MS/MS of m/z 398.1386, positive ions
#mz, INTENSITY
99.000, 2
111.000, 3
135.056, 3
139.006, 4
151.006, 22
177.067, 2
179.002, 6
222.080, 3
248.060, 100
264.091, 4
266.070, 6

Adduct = [M+H]+
Neutral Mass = 397.1306
Candidate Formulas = C20H20ClN5O2 (+1.9 ppm), C14H21F6NO5 (-2.7 ppm), C20H19F4NO3 (+3.1 ppm); 136 CHNOPSFCl formulas within 10 ppm
Formula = C20H20ClN5O2
Fragments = 248.060 C12H11ClN3O+, 222.080 C11H13ClN3+, 111.000 C6H4Cl+
Smiles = CCCc1nc(C(=O)N2CCOc3ncc(C)cc32)nn1-c1ccccc1Cl
Instrument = Bruker timsTOF Pro 2
Collision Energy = 40 eV
Ccs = 198.3
